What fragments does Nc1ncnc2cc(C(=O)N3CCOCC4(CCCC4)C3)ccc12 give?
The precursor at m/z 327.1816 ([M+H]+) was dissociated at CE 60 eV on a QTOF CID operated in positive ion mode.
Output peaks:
TALL: 117.045	144.056 [C8H6N3+]	145.064	172.051 [C9H6N3O+]. MEDIUM: 90.034	95.086 [C7H11+]	129.046 [C8H5N2+]	157.041 [C9H5N2O+]	159.079	174.066 [C9H8N3O+]. SHORT: 201.078 [C10H9N4O+]	327.181 [C18H23N4O2+].
